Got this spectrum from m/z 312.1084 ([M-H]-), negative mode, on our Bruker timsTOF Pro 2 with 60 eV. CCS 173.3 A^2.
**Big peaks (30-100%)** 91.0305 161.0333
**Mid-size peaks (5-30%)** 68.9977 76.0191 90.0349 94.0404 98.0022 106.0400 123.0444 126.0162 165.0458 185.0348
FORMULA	C13H14F3N5O
SMILES	COC1CN(c2cccc(C(F)(F)F)n2)CC1c1c[nH]nn1
